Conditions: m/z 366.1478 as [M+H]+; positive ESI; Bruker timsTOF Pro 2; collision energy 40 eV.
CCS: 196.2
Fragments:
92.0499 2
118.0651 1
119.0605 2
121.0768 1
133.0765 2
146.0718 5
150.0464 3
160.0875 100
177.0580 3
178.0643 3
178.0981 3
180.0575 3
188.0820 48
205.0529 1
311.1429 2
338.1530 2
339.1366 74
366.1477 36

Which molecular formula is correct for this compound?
C18H16FN7O
List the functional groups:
amide, benzene ring, pyridine, pyrazole, aryl fluoride
Structure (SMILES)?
Cc1cc(C(=O)Nc2ccc(-n3cncn3)c(F)c2)c2c(C)nn(C)c2n1
Identify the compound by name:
N-[3-fluoro-4-(1H-1,2,4-triazol-1-yl)phenyl]-1,3,6-trimethyl-1H-pyrazolo[3,4-b]pyridine-4-carboxamide
